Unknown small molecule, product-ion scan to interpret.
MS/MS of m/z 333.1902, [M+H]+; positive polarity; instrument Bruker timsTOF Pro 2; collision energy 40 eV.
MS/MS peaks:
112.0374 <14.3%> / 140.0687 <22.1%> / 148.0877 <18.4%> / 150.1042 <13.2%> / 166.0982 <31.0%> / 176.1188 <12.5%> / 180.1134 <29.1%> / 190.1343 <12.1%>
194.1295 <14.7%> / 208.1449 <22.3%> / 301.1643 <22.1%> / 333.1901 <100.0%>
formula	C15H23F3N4O
smiles	COCc1nc(C)cc(N2CCN(CC(F)(F)F)CC(C)C2)n1
name	1-[2-(methoxymethyl)-6-methylpyrimidin-4-yl]-6-methyl-4-(2,2,2-trifluoroethyl)-1,4-diazepane
